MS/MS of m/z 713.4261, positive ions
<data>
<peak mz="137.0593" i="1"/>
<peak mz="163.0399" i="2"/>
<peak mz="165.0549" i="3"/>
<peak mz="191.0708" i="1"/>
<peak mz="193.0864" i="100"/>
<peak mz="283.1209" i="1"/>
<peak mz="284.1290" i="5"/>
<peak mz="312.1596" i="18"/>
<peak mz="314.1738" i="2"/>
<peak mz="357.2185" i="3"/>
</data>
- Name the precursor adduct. [2M+H]+
- Theoretical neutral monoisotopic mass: 356.2100
- What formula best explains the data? C21H28N2O3
- Give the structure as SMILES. CCOc1ccc(C(=O)Nc2cc(CN(C)C)ccc2C)cc1OCC
- What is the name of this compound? N-{5-[(dimethylamino)methyl]-2-methylphenyl}-3,4-diethoxybenzamide
- Instrument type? Bruker timsTOF Pro 2
- Which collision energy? 60 eV
- CCS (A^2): 269.1
